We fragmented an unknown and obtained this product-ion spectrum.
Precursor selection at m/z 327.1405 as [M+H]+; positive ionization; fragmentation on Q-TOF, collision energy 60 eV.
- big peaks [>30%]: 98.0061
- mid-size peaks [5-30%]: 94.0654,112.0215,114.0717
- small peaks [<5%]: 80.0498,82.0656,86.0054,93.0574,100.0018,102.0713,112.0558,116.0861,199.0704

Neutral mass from [M+H]+: 327.1405 - 1.0073 = 326.1332 Da.
Formula: C13H19FN6OS, +2.2 ppm, RDBE 7 (one of 50 candidates at 10 ppm).
Main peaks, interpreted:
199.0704 C9H12FN2S+, loss of C4H8N4O
114.0717 C6H9FN+, loss of C7H11N5OS
112.0215 C5H6NS+, loss of C8H14FN5O
102.0713 C5H9FN+, loss of C8H11N5OS
98.0061 C4H4NS+, loss of C9H16FN5O
94.0654 C6H8N+, loss of C7H12FN5OS
86.0054 C3H4NS+, loss of C10H16FN5O
80.0498 C5H6N+, loss of C8H14FN5OS
Fragment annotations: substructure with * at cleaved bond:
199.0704 *CC1CC(F)CN1Cc1nccs1
114.0717 *CC1CC(F)CN1C*
98.0061 *Cc1nccs1
86.0054 *c1nccs1
Best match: CN(Cc1nc(=O)[nH][nH]1)CC1CC(F)CN1Cc1nccs1 [C13H19FN6OS]
Some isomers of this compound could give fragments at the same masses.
